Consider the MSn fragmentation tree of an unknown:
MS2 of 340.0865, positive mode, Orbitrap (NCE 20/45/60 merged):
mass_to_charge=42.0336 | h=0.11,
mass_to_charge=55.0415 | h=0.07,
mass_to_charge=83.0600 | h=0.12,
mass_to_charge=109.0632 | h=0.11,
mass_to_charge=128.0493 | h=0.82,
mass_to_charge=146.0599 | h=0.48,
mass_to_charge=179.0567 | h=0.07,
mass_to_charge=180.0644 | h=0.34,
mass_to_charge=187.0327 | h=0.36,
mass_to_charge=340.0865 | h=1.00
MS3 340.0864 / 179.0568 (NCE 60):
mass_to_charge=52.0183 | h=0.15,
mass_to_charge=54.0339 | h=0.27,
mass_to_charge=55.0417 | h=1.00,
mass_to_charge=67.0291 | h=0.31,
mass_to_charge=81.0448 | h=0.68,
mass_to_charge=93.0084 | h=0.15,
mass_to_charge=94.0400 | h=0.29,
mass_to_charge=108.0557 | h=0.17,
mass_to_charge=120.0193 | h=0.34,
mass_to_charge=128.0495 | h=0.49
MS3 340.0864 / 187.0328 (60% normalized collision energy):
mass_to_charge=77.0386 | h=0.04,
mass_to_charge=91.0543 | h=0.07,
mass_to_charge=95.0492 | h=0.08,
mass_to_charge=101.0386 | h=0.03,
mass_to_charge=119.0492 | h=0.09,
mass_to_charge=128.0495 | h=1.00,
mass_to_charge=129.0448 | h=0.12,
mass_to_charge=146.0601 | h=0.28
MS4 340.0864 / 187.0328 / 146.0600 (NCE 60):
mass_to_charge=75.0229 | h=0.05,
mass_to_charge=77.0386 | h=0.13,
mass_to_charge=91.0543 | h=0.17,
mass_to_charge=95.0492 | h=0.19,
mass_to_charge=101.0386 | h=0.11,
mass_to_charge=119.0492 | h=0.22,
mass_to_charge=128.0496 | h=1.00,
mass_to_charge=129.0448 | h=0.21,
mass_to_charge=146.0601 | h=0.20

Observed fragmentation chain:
C16H14N5O2S+, minus C9H7NS gives C7H7N4O2+
1. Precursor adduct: [M+H]+
2. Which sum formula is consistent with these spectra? C16H13N5O2S
3. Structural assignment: Cn1c(Sc2ccc3ccccc3n2)nc2c1c(=O)[nH]c(=O)n2C
